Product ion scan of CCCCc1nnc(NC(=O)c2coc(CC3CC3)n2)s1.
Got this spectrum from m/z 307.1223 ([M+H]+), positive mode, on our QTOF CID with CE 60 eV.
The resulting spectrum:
69.008 <0.128>
83.037 <0.138>
84.081 <0.174>
85.969 <0.142>
87.001 <0.074> [C2H3N2S+]
93.057 <0.132> [C6H7N+]
94.065 <0.115> [C6H8N+]
100.981 <0.171>
115.020 <0.137>
116.053 <0.068>
122.060 <0.183> [C7H8NO+]
140.999 <0.778>
141.049 <0.188> [C6H9N2S+]
150.055 <0.241> [C8H8NO2+]
158.076 <0.216> [C6H12N3S+]
184.055 <1.000> [C7H10N3OS+]
